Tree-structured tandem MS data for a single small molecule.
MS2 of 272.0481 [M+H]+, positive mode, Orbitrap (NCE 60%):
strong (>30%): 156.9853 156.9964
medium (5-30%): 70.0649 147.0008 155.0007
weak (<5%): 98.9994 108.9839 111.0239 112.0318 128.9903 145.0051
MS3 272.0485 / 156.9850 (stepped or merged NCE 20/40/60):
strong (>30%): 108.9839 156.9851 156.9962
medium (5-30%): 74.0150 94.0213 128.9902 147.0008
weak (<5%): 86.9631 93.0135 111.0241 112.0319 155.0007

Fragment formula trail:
C12H12ClFNO3+, minus C5H9NO2 gives C7H3ClFO+
What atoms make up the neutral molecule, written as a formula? C12H11ClFNO3
Structure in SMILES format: O=C(O)C1CCCN1C(=O)c1cccc(F)c1Cl
Name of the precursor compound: (2R)-1-(2-chloro-3-fluorobenzoyl)pyrrolidine-2-carboxylic acid
